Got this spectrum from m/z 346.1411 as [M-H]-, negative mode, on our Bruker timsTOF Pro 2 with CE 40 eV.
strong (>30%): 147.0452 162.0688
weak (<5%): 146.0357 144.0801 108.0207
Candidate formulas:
C17H21N3O5 (+0.7 ppm), C10H21N9O3S (-1.2 ppm), C15H18FN7O2 (-6.4 ppm); 61 CHNOPSFCl formulas within 10 ppm
State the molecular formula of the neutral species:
C17H21N3O5
Deduce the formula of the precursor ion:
C17H20N3O5-
Main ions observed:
162.0688 C8H8N3O-; 147.0452 C9H7O2-
Which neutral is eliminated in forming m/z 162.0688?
C9H12O4
In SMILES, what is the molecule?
COc1cc2c(cc1OC)C(CC(=O)O)N(Cc1nonc1C)CC2
